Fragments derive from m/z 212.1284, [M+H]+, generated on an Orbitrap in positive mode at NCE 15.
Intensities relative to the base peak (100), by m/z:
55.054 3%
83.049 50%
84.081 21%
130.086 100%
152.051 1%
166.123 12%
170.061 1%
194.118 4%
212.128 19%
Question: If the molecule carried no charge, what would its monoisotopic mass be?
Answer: 211.1208
Question: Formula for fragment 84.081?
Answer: C5H10N+
Question: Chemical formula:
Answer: C11H17NO3
Question: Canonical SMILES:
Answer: CC1CC1C(=O)N1CCCCC1C(=O)O
Question: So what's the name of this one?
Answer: 1-(2-methylcyclopropanecarbonyl)piperidine-2-carboxylic acid
